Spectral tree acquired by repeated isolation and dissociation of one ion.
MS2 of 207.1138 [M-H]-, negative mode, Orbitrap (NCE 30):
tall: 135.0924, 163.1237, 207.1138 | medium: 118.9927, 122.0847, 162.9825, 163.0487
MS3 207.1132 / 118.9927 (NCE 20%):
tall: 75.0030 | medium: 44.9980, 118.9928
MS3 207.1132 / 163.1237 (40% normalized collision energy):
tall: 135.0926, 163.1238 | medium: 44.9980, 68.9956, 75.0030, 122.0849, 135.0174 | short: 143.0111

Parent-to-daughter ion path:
C11H15N2O2-, minus CO2 gives C10H15N2-
Question: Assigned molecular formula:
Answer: C11H16N2O2
Question: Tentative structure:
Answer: CC(C)c1nc2c([nH]1)CC(C(=O)O)CC2
